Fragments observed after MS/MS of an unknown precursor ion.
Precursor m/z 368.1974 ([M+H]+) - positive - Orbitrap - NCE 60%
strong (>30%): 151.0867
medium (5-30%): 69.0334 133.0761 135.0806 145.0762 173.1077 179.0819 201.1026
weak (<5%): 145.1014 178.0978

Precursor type [M+H]+; M(neutral) = 368.1974 - 1.0073 = 367.1901 Da.
Candidate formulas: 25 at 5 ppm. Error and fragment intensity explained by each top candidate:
C21H25N3O3 +1.4 ppm, 100%
C18H26FN3O4 -1.7 ppm, 100%
C16H26ClN7O +3.8 ppm, 100%
C15H26N7O2P +4.3 ppm, 100%
Tie-break: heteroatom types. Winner C21H25N3O3 (+1.4 ppm, RDBE 11); runner-up C18H26FN3O4 needs more element kinds.
Annotated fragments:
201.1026 C12H13N2O+, loss of C9H13NO2
173.1077 C11H13N2+, loss of C10H13NO3
151.0867 C8H11N2O+, loss of C13H15NO2
133.0761 C8H9N2+, loss of C13H17NO3
69.0334 C4H5O+, loss of C17H21N3O2
We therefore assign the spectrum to Cc1ccc(OCCCC(=O)N2CCCc3ccc(C(N)=O)nc32)cc1C, a compound of formula C21H25N3O3.
